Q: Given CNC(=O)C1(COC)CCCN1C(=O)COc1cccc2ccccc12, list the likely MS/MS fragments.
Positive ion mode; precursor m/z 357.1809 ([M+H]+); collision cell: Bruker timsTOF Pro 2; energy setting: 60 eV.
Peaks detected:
77.0399	2.4 = C6H5+
80.0505	2.3 = C5H6N+
82.0658	14.3 = C5H8N+
84.0816	3.5 = C5H10N+
96.0817	24.5 = C6H10N+
97.0892	13.0 = C6H11N+
98.0606	5.6 = C5H8NO+
110.0606	3.4 = C6H8NO+
112.0767	17.4 = C6H10NO+
114.0921	31.3 = C6H12NO+
124.0765	57.8 = C7H10NO+
126.0927	4.4 = C7H12NO+
127.0549	100.0 = C10H7+
129.0707	76.0 = C10H9+
155.0608	3.0
157.0658	62.6 = C11H9O+
CCS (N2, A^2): 178.1
